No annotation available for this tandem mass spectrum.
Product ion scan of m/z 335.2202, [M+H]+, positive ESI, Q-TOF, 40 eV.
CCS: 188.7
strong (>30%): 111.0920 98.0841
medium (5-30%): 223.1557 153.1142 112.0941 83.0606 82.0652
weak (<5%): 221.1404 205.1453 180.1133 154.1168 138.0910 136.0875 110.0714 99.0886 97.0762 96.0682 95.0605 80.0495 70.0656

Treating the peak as [M+H]+ leaves a neutral of 335.2202 - 1.0073 = 334.2129 Da.
Elemental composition C16H26N6O2 (+3.6 ppm, RDBE 7), picked from 20 formulas within 10 ppm.
Identify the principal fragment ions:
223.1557 C11H19N4O+, loss of C5H8N2O
153.1142 C7H13N4+, loss of C9H14N2O2
111.0920 C6H11N2+, loss of C10H16N4O2
110.0714 C5H8N3+, loss of C11H19N3O2
98.0841 C5H10N2+, loss of C11H17N4O2
96.0682 C5H8N2+, loss of C11H19N4O2
95.0605 C5H7N2+, loss of C11H20N4O2
83.0606 C4H7N2+, loss of C12H20N4O2
82.0652 C5H8N+, loss of C11H19N5O2
Confirmed: c1(CCC)nc(CN2CCN(Cc3noc(CCC)n3)CC2)no1 (C16H26N6O2).
